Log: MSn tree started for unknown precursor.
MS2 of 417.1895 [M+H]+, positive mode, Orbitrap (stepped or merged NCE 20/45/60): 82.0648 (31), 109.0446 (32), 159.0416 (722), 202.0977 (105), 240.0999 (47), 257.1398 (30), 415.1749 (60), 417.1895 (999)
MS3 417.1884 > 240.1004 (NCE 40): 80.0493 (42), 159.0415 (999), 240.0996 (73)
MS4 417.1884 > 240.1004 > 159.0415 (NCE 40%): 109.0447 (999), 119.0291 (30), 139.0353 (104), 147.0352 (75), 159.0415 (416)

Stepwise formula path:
C22H24F3N4O+ -(C9H11N3O)-> C13H13F3N+ -(C5H7N)-> C8H6F3+
What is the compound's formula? C22H23F3N4O. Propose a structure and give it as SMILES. Cn1nc(C2CCN(Cc3cccc(C(F)(F)F)c3)CC2)n(-c2ccccc2)c1=O.
